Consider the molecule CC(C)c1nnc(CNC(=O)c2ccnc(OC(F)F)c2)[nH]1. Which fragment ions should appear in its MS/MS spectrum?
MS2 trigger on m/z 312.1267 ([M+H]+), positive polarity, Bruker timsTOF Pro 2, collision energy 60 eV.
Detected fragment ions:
Major (>30%): [101.0206,96.0255,89.0207]
Moderate (5-30%): [172.0221,144.0266,124.0878,124.0202,122.0248,121.0401,117.0153,116.0316,97.0092,94.0292,78.0351,76.0194,70.0664]
Minor (<5%): [139.0510,105.0463,91.9948,74.0038]
